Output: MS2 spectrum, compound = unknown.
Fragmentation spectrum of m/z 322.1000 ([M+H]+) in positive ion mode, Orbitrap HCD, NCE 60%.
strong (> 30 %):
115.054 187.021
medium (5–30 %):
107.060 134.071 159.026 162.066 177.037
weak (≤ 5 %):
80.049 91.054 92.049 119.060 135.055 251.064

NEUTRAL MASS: 321.0936
FORMULA: C18H15N3OS
GROUPS: amide; benzene ring; thiophene; pyrimidine
SMILES: O=C(c1ccc(-c2ccsc2)cc1)N1CCc2ncncc2C1
